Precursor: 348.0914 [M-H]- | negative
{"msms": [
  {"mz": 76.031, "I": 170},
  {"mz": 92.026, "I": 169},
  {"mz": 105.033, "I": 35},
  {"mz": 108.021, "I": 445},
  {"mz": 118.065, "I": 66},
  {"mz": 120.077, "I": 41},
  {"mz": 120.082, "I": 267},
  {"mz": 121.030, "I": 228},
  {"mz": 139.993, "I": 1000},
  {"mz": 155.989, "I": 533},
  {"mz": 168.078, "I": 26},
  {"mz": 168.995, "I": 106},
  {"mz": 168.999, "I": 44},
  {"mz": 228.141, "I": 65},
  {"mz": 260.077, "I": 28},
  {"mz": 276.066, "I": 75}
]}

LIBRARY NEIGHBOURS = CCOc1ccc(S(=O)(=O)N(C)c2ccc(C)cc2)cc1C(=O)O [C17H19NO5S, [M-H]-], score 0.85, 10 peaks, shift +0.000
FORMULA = C17H19NO5S
FRAGMENTS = 139.993 C6H4O2S-, 121.030 C7H5O2-, 120.082 C8H10N-, 108.021 C6H4O2-, 76.031 C6H4-
SMILES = c1ccccc1N(CC)S(=O)(=O)c1ccc(OCC)c(C(=O)O)c1
NAME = 2-ethoxy-5-[ethyl(phenyl)sulfamoyl]benzoic acid
INSTRUMENT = Bruker timsTOF Pro 2
COLLISION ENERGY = 40 eV
CCS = 187.5
